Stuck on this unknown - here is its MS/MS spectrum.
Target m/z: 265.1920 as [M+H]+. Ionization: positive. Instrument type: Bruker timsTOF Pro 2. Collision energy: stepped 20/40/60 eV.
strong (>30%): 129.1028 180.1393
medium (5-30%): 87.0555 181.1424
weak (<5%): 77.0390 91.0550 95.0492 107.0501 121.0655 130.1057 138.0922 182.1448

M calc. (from [M+H]+): 265.1920 - 1.0073 = 264.1847 Da
Q: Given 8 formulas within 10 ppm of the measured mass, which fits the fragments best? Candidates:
C8H24N8S +1.0 ppm, 85%
C15H24N2O2 +3.6 ppm, 90%
C10H25ClN6 +6.8 ppm, 36%
C8H21FN8O +9.4 ppm, 84%
C15H24N2O2 (+3.6 ppm, RDBE 5) gives the best fit to the product ions.
Annotated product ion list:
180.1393 C11H18NO+, loss of C4H7NO
138.0922 C8H12NO+, loss of C7H13NO
129.1028 C6H13N2O+, loss of C9H12O
87.0555 C3H7N2O+, loss of C12H18O
Substructures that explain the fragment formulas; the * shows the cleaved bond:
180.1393 *NCCOc1ccccc1C(C)C
138.0922 *NCCOc1ccccc1*
129.1028 *CCNC(=O)NC(C)C
These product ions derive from CC(C)NC(=O)NCCOc1ccccc1C(C)C, molecular formula C15H24N2O2.
